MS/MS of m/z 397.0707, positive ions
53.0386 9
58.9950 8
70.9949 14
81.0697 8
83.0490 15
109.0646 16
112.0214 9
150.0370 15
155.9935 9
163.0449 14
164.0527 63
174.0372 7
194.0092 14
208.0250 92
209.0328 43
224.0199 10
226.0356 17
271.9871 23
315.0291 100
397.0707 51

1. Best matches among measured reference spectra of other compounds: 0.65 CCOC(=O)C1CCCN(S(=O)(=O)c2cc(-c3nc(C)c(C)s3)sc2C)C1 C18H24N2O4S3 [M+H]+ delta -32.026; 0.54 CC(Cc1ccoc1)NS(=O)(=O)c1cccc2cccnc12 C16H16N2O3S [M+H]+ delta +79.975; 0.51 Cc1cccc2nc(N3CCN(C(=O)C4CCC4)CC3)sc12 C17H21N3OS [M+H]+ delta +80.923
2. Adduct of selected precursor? [M+H]+
3. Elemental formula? C17H20N2O3S3
4. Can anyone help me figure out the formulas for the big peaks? 315.0291 C12H15N2O2S3+; 271.9871 C10H10NO2S3+; 226.0356 C10H12NOS2+; 209.0328 C10H11NS2+; 208.0250 C10H10NS2+; 194.0092 C9H8NS2+; 109.0646 C7H9O+; 83.0490 C5H7O+
5. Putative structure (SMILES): Cc1nc(-c2cc(S(=O)(=O)NC(C)Cc3ccco3)c(C)s2)sc1C
6. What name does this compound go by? 5-(4,5-dimethyl-1,3-thiazol-2-yl)-N-[1-(furan-2-yl)propan-2-yl]-2-methylthiophene-3-sulfonamide
7. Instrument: Orbitrap ID-X, MSn scans merged into one pseudo-MS2
8. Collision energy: stepped or merged NCE 20/30/40/60
